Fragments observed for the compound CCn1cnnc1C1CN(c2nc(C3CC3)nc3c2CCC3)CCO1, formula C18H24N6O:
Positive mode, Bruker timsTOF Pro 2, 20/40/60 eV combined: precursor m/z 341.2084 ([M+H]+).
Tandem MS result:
ProductMz	341.2089	202.1344	244.1450	159.0922	188.1188	121.0768	173.0978	216.1133
Rel. Int.	100	51	18	11	10	4	4	4
ann	C18H25N6O+	C12H16N3+	C14H18N3O+	C10H11N2+	C11H14N3+	C7H9N2+	-	C12H14N3O+
CCS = 178.9
